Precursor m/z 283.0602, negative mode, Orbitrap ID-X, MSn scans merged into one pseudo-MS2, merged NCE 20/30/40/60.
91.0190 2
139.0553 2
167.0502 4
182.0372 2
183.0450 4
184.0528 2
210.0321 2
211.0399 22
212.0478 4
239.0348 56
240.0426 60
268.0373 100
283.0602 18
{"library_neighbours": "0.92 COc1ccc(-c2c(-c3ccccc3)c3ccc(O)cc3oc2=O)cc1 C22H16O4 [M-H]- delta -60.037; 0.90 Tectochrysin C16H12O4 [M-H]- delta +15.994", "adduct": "[M-H]-", "neutral_mass": "284.0685", "candidate_formulas": "C6H14Cl2N8O (+2.5 ppm), C16H12O5 (-3.5 ppm), C9H17O8P (+4.8 ppm); 23 CHNOPSFCl formulas within 5 ppm", "formula": "C16H12O5", "fragments": "268.0373 C15H8O5-; 240.0426 C14H8O4-; 239.0348 C14H7O4-; 212.0478 C13H8O3-; 211.0399 C13H7O3-", "rdbe": "11", "smiles": "c1(O)c(C)cc2c(c1OC)C(=O)c1c(O)cccc1C2=O", "name": "Obtusifolin"}
